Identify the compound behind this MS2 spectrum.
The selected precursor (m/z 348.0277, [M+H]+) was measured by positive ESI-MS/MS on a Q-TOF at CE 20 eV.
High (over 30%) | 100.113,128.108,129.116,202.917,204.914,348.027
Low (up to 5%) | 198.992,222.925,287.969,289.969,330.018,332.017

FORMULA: C13H18BrNO3S
SMILES: CCCNC(=O)C(C)(C)S(=O)(=O)c1ccc(Br)cc1
NAME: 2-(4-bromobenzenesulfonyl)-2-methyl-N-propylpropanamide
